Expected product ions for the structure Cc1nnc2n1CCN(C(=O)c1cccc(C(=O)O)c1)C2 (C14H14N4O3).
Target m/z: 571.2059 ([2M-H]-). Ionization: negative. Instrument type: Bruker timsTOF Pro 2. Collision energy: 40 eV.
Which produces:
146.0607 : 19 C9H8NO- | 215.0935 : 9 C11H11N4O- | 241.1093 : 49 C13H13N4O- | 285.1003 : 100 C14H13N4O3-
CCS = 237.7
